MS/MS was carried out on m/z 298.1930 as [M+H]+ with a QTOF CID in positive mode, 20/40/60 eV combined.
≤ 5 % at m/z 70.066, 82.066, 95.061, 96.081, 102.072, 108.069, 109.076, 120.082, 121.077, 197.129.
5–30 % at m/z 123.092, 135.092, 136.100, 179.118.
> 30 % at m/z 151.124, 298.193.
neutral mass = 297.1853
precursor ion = C15H25FN3O2+
fragments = 179.118 C10H15N2O+, 151.124 C9H15N2+, 136.100 C8H12N2+, 135.092 C8H11N2+, 123.092 C7H11N2+
formula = C15H24FN3O2
rdbe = 5
groups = amide; alcohol; pyrrolidine; pyrazole
smiles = CCc1nn(C)c(CC)c1CC(=O)N1CC(F)CC1CO
